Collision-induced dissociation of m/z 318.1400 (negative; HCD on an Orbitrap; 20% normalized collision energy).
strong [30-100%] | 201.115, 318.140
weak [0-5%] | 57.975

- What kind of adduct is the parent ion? [M-H]-
- Molecular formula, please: C15H21N5OS
- Structure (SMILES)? COC(C)c1nsc(NCc2ccnc(N3CCCC3)c2)n1
